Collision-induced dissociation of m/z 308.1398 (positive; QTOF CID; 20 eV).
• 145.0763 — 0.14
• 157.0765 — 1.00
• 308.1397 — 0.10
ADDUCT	[M+H]+
CANDIDATE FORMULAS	C11H17N9S (-0.8 ppm), C18H17N3O2 (+1.5 ppm), C10H21F4N3OS (-5.3 ppm); 31 CHNOPSFCl formulas within 10 ppm
FORMULA	C18H17N3O2
SMILES	c1cnn(-c2ccc(CNC(=O)Cc3ccccc3O)cc2)c1
